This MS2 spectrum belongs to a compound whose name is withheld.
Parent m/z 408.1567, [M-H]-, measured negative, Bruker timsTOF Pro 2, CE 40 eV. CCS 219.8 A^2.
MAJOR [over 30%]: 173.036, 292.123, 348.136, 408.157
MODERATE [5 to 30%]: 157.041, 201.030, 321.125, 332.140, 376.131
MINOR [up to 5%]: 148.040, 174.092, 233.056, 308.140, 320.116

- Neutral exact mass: 409.1638
- Anyone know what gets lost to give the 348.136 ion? C2H4O2
- What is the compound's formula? C22H23N3O5
- Number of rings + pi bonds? 13
- Which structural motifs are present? ester; amide; lactam; methoxy; benzene ring
- Proposed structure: C1CCN(c2ccc(C(=O)Nc3ccc(C(=O)NCC(=O)OC)cc3)cc2)C(=O)C1
